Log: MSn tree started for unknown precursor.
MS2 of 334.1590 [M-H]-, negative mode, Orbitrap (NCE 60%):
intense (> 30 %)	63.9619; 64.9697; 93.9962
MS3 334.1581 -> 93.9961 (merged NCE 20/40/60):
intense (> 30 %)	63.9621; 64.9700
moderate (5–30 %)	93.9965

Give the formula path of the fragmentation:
C17H24N3O2S- -(C16H20N2)-> CH4NO2S-
1. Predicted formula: C17H25N3O2S
2. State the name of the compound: naratriptan
3. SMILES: CNS(=O)(=O)CCc1ccc2[nH]cc(C3CCN(C)CC3)c2c1
